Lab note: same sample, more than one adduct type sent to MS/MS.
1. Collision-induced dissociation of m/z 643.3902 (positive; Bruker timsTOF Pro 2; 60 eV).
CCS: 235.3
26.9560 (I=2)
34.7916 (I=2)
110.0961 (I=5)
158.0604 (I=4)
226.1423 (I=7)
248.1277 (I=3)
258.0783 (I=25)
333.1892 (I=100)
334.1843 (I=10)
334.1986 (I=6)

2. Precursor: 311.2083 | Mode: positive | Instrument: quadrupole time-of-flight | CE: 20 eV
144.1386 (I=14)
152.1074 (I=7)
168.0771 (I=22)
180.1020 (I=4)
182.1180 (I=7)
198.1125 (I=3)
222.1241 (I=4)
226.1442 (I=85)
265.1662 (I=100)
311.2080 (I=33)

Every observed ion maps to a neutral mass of 310.2005 from 643.3902 as [2M+Na]+, 310.2010 from 311.2083 as [M+H]+.
Q: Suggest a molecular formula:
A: C15H26N4O3
Q: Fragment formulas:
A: from the [2M+Na]+ precursor, 333.1892 C15H26N4NaO3+, 110.0961 C7H12N+
Q: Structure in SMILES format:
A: CCOCC1CCCCN1C(=O)CCc1nc(N(C)C)no1
